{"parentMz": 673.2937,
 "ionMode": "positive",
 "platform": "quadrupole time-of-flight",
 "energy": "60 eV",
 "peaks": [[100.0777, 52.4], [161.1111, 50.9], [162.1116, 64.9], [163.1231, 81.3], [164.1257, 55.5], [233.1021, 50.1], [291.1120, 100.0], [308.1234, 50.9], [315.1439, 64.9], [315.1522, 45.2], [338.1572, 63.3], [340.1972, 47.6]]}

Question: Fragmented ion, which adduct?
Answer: [2M+H]+
Question: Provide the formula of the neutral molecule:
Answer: C15H20N4O5
Question: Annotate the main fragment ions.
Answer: 308.1234 C14H18N3O5+; 100.0777 C5H10NO+
Question: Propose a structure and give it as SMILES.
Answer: O=C(Cn1cc(NC(=O)C2(C(=O)O)CCC2)cn1)N1CCOCC1
